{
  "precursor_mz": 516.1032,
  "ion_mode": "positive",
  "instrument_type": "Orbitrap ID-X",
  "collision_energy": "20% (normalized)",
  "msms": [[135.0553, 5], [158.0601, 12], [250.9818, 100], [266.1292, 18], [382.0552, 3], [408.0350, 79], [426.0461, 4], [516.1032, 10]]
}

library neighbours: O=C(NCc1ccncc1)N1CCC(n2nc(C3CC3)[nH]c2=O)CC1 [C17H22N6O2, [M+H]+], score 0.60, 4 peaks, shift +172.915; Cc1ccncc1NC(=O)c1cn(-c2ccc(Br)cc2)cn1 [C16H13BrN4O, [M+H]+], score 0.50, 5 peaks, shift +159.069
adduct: [M+H]+
formula: C26H22BrN5O2
fragments: 408.0350 C20H15BrN3O2+, 382.0552 C19H17BrN3O+, 266.1292 C16H16N3O+, 250.9818 C10H8BrN2O+, 158.0601 C10H8NO+, 135.0553 C7H7N2O+
smiles: C#CCN(Cc1cc2c(=O)nc(C)[nH]c2cc1Br)c1ccc(C(=O)NCc2cccnc2)cc1
